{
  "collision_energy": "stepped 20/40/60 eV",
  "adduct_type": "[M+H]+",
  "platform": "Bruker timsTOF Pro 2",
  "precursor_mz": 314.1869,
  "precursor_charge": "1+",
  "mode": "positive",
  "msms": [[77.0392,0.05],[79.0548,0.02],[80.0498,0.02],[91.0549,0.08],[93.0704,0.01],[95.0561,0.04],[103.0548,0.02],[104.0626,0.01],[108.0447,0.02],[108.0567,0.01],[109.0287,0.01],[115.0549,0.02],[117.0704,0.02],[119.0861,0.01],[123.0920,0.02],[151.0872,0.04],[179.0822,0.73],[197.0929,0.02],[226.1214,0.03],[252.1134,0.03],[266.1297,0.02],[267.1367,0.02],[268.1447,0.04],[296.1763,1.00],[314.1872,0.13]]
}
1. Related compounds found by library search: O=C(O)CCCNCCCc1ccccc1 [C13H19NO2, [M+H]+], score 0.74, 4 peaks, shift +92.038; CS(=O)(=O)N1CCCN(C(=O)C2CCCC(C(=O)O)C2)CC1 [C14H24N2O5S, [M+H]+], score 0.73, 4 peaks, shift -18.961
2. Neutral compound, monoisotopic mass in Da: 313.1790
3. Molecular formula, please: C18H23N3O2
4. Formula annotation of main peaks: 296.1763 C18H22N3O+, 179.0822 C9H11N2O2+, 91.0549 C7H7+
5. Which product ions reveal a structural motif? 91.0549 = benzyl/tropylium, 77.0392 = phenyl
6. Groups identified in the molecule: amide; benzene ring
7. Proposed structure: CCc1cc(NC(=O)c2c(CC)c(CC)n[nH]c2=O)ccc1C
